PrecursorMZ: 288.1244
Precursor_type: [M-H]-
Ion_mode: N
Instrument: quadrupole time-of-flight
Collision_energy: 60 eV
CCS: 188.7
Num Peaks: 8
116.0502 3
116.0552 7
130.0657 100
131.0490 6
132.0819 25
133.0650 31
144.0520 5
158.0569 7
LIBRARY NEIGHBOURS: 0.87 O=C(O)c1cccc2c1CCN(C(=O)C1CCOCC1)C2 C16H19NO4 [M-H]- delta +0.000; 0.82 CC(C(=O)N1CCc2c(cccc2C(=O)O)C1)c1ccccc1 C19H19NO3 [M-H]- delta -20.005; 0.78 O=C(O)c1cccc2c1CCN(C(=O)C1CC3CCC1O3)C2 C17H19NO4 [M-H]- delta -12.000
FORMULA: C16H19NO4
PRECURSOR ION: C16H18NO4-
FRAGMENTS: 133.0650 C9H9O-, 132.0819 C9H10N-, 130.0657 C9H8N-
RDBE: 8
SMILES: c1ccc(C(=O)O)c2c1CN(C(=O)C1CCCOC1)CC2
